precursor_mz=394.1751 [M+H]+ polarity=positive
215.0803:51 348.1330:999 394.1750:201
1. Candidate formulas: C15H20FN9O3 (+1.3 ppm), C14H25ClFN7O3 (-3.4 ppm), C20H22F3N3O2 (+3.6 ppm), C19H33Cl2NOS (+4.7 ppm), C18H21F6N3 (+9.8 ppm); 100 CHNOPSFCl formulas within 10 ppm
2. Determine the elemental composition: C20H22F3N3O2
3. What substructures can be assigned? amide, benzene ring, pyrimidine, trifluoromethyl
4. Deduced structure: CCOCc1cccc(NC(=O)C2CCc3nc(C)nc(C(F)(F)F)c3C2)c1
5. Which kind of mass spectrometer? Bruker timsTOF Pro 2
6. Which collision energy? 20 eV
7. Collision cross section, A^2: 196.5
